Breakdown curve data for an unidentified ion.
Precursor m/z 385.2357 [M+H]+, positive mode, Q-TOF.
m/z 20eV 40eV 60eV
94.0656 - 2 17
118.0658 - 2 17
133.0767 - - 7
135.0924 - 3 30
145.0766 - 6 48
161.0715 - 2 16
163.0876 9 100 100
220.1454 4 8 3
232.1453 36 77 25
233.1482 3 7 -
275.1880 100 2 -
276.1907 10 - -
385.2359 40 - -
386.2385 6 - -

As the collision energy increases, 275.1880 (C15H23N4O+) gives way to 163.0876 (C9H11N2O+) as the dominant ion.
{"fragments": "275.1880 C15H23N4O+, 232.1453 C13H18N3O+, 163.0876 C9H11N2O+, 161.0715 C9H9N2O+, 145.0766 C9H9N2+, 135.0924 C8H11N2+, 118.0658 C8H8N+, 94.0656 C6H8N+", "formula": "C20H28N6O2", "smiles": "Cc1ncc(C(=O)N2CCCN(Cc3noc(C4CC4)n3)CC2)c(C(C)C)n1"}
